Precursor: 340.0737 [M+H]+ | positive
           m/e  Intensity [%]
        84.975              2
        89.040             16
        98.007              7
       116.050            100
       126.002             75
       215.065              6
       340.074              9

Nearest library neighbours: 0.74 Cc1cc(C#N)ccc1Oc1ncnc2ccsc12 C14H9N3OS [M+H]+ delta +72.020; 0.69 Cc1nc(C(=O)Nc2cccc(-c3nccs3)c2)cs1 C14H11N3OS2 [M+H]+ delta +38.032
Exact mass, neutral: 339.0653
Proposed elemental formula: C15H12F3N3OS
2D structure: Cc1nc(C(=O)N(Cc2ccc(C#N)cc2)CC(F)(F)F)cs1
Which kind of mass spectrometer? Bruker timsTOF Pro 2
CE: 20/40/60 eV combined
Collision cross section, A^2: 179.5
